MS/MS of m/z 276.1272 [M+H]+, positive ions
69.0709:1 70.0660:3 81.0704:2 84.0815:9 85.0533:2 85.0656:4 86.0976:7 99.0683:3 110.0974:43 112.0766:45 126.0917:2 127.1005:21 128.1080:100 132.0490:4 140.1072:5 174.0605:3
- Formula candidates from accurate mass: C11H19FN3O2P (+0.1 ppm), C10H15F2N5O2 (+2.0 ppm), C12H21NO4S (+2.9 ppm), C9H20ClF2N3O2 (-4.7 ppm); 15 CHNOPSFCl formulas within 10 ppm
- Formula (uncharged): C12H21NO4S
- What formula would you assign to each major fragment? 128.1080 C7H14NO+; 112.0766 C6H10NO+; 110.0974 C7H12N+
- Any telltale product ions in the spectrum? 84.0815 = tetrahydropyridinium (piperidine type)
- In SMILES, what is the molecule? O=C(CS(=O)(=O)C1CCOCC1)N1CCCCC1
- MS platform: Bruker timsTOF Pro 2
- Collision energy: 40 eV
- Collision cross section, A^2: 160.3
